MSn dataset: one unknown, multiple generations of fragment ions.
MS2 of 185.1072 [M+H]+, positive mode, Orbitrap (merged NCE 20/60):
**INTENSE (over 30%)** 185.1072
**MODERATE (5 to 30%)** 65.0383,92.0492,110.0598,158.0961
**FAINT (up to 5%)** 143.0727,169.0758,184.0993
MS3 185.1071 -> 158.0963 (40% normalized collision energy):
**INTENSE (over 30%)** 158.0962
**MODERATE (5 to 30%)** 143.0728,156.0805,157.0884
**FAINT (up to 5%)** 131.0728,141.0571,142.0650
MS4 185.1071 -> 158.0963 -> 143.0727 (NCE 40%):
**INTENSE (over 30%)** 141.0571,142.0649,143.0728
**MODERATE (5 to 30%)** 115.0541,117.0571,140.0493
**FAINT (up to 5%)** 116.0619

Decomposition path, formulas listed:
C12H13N2+ -(CHN)-> C11H12N+ -(CH3)-> C10H9N+
Candidate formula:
C12H12N2
Structural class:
Organoheterocyclic compounds > Pyridines and derivatives > Bipyridines and oligopyridines
Structure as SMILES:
c1cc(C)cnc1-c1ccc(C)cn1
What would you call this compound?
5,5'-Dimethyl-2,2'-bipyridine
